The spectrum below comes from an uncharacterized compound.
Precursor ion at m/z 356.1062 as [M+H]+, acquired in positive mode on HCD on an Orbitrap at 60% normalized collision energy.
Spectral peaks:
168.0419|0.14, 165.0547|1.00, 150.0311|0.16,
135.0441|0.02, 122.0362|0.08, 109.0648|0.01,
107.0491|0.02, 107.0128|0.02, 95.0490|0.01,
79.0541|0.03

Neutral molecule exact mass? 355.0991
Proposed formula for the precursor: C18H18N3O3S+
Identify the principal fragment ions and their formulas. 165.0547 C9H9O3+, 150.0311 C8H6O3+, 122.0362 C7H6O2+
Label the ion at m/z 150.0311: C8H6O3+
m/z 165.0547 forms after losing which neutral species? C9H9N3S
Which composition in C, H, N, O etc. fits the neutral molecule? C18H17N3O3S
IHD? 12
Anyone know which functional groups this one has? amide; methoxy; benzene ring
Translate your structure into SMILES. COc1cccc(OC)c1C(=O)Nc1nnc(-c2ccccc2C)s1
